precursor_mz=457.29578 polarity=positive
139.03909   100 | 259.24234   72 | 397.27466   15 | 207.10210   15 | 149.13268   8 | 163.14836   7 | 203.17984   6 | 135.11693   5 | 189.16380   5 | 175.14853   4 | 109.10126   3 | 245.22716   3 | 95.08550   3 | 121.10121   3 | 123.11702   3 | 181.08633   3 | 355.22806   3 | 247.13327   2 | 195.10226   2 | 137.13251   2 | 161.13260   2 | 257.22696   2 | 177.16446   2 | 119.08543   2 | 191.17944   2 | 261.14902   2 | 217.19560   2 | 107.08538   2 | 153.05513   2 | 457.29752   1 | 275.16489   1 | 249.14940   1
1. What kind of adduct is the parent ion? [M+H]+
2. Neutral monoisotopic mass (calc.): 456.2876
3. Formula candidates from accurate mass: C28H40O5 (+2.0 ppm), C22H33FN10 (+2.5 ppm), C17H39F2N8O2P (-3.6 ppm); 41 CHNOPSFCl formulas within 5 ppm
4. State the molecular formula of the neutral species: C28H40O5
5. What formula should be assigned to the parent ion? C28H41O5+
6. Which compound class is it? Organoheterocyclic compounds > Naphthopyrans
7. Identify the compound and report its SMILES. c1(=O)cc(C)oc2c1CC1C(C)(CCC3C1(C)CCC1C(C)(C)C(OC(C)=O)CCC13C)O2
8. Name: Chevalone C
9. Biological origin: Aspergillus chevalieri
10. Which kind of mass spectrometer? Orbitrap ID-X
11. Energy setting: 30% (normalized)
